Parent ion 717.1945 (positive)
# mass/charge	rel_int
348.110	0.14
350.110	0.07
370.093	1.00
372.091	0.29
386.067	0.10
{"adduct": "[2M+Na]+", "formula": "C17H18ClN3O3", "instrument": "Bruker timsTOF Pro 2", "collision_energy": "20 eV", "ccs": "249.9"}
